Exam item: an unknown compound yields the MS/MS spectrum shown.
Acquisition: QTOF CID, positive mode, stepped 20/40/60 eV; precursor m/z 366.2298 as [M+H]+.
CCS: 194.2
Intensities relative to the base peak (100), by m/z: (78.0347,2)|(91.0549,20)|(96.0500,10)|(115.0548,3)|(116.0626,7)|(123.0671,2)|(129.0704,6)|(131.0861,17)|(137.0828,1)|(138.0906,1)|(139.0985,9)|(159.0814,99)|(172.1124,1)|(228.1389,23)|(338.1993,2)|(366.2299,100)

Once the [M+H]+ adduct is accounted for, M = 366.2298 - 1.0073 = 365.2225 Da.
Formula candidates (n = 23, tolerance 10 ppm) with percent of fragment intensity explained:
C18H28FN5O2 -0.5 ppm, 94%
C21H27N5O +2.6 ppm, 94%
C18H31N5OS -6.6 ppm, 93%
Coverage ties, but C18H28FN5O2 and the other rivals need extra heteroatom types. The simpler C21H27N5O is right (+2.6 ppm; RDBE 11).
Top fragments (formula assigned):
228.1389 C15H18NO+, loss of C6H10N4
159.0814 C11H11O+, loss of C10H17N5
139.0985 C6H11N4+, loss of C15H17NO
131.0861 C10H11+, loss of C11H17N5O
91.0549 C7H7+, loss of C14H21N5O; benzyl/tropylium
Product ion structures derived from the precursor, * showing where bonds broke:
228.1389 *C1CCN(C(=O)c2ccc3c(c2)CCCC3)C1
159.0814 *C(=O)c1ccc2c(c1)CCCC2
139.0985 *N(C)Cc1nccc(N)n1
131.0861 *c1ccc2c(c1)CCCC2
Candidate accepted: CN(Cc1nccc(N)n1)C1CCN(C(=O)c2ccc3c(c2)CCCC3)C1, C21H27N5O.
